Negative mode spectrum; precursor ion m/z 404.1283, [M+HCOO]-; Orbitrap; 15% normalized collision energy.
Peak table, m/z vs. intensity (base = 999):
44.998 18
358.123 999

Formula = C18H21N3O3S
Smiles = CN(c1ccccc1)c1ccc(C(=O)NC2CCS(=O)(=O)CC2)cn1
